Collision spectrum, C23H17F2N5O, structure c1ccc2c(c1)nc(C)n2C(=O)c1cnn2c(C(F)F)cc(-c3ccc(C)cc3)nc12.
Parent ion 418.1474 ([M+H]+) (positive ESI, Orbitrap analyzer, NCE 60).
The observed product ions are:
30-100% at m/z 304.089.
5-30% at m/z 154.065 174.071 276.094 286.079.
0-5% at m/z 147.060 179.066 204.062 207.079 211.066 231.073 238.077 243.060.
